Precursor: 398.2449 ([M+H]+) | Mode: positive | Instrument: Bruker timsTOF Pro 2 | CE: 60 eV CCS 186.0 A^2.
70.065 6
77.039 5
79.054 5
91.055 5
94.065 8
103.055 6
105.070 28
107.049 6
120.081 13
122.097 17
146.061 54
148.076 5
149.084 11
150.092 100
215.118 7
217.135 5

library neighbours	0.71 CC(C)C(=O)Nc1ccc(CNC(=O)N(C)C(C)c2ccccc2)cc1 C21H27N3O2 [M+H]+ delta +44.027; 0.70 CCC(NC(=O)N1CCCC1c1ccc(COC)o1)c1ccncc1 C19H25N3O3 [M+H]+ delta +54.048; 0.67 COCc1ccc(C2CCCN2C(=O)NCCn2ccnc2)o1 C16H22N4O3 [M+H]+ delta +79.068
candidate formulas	C23H31N3O3 (+2.7 ppm), C20H35ClF3NO (+4.3 ppm), C13H35N9OS2 (-7.5 ppm); 50 CHNOPSFCl formulas within 10 ppm
formula	C23H31N3O3
fragments	150.092 C9H12NO+, 146.061 C9H8NO+, 105.070 C8H9+
rdbe	10
smiles	COCc1ccc(C2CCCN2C(=O)NCc2cccc(CN3CCCC3)c2)o1
